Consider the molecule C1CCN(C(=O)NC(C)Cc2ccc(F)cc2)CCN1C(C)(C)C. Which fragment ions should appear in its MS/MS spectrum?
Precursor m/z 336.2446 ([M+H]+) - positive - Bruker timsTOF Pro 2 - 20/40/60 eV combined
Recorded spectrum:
  84.082 / 3
  101.109 / 78
  127.087 / 2
  157.171 / 100
  336.245 / 39
Collision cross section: 175.1
